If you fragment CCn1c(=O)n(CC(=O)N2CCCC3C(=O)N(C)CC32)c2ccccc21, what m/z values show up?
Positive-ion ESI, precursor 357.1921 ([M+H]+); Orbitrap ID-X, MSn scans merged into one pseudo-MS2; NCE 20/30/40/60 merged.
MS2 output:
#m/z (Th)	Relative	Ion
65.0385	13	C5H5+
92.0494	16	C6H6N+
119.0603	50	C7H7N2+
147.0553	17	C8H7N2O+
147.0916	5	C9H11N2+
175.0866	100	C10H11N2O+
203.0816	55	C11H11N2O2+
357.1922	4	C19H25N4O3+
